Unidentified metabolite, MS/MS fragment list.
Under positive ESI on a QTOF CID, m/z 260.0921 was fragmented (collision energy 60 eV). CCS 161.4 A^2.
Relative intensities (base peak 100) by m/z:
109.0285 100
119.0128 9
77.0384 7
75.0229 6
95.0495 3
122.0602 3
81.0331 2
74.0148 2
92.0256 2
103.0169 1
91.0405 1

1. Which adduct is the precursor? [M+H]+
2. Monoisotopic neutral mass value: 259.0845
3. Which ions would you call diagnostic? 77.0384 = phenyl
4. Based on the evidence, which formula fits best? C14H13NO4
5. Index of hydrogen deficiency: 9
6. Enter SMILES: COC(=O)c1ccc(NC(=O)c2ccc(C)o2)cc1
